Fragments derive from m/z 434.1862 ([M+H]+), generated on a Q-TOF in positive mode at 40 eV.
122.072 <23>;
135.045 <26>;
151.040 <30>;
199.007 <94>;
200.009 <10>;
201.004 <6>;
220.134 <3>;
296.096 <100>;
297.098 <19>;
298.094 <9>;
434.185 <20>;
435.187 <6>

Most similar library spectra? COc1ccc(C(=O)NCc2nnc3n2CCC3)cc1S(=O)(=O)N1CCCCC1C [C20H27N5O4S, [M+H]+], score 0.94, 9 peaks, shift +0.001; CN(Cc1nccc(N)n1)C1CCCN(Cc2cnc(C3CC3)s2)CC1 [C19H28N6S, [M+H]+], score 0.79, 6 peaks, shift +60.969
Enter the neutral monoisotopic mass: 433.1784
Which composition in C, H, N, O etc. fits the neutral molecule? C20H27N5O4S
Calculated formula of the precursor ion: C20H28N5O4S+
Resolved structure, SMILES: COc1ccc(S(=O)(=O)N2CCCCCC2)cc1C(=O)NCc1nnc2n1CCC2
